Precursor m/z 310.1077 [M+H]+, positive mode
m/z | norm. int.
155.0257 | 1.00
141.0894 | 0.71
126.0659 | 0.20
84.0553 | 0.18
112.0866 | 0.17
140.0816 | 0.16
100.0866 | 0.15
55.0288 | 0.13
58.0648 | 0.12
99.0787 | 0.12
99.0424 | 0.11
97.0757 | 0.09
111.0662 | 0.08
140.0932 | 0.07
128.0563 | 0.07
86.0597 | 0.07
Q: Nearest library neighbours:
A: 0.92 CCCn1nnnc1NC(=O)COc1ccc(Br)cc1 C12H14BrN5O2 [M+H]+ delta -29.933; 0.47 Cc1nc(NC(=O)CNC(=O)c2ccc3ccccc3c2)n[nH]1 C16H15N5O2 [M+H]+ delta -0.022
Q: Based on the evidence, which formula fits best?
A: C13H16ClN5O2
Q: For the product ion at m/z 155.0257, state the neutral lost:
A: C5H9N5O
Q: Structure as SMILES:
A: c1cc(Cl)cc(C)c1OCC(=O)Nc1nnnn1CCC
Q: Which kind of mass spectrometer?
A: Orbitrap ID-X
Q: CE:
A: NCE 30
